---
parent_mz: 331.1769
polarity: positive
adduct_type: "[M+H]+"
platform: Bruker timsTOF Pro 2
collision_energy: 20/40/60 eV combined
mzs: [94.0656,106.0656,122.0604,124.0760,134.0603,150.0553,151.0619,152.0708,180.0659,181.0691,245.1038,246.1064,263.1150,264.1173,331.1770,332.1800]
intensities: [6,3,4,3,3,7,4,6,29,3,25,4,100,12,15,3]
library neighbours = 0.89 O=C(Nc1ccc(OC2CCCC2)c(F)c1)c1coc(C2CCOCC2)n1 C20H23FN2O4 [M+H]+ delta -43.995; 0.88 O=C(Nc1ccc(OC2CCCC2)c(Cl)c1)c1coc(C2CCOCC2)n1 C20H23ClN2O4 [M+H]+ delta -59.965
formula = C17H22N4O3
smiles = CC(C1CC1)n1nccc1NC(=O)c1coc(C2CCOCC2)n1
